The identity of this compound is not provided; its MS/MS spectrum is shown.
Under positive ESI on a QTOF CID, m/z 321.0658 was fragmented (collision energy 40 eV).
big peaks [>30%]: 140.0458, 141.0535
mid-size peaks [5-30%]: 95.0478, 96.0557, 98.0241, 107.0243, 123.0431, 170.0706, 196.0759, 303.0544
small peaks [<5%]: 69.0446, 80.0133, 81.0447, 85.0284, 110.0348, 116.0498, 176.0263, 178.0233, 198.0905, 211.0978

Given [M+H]+, one obtains M = 321.0658 - 1.0073 = 320.0585 Da.
Of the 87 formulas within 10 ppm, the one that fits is C13H12N4O4S (+1.9 ppm, RDBE 10).
Proposed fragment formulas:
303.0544 C13H11N4O3S+, loss of water (H2O)
140.0458 C5H6N3O2+, loss of C8H7NO2S
107.0243 C5H3N2O+, loss of C8H10N2O3S
96.0557 C4H6N3+, loss of C9H7NO4S
69.0446 C3H5N2+, loss of C10H8N2O4S
The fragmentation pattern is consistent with Cc1cccc(S(=O)(=O)Nc2cc(C(=O)O)n(C)n2)c1C#N, formula C13H12N4O4S.
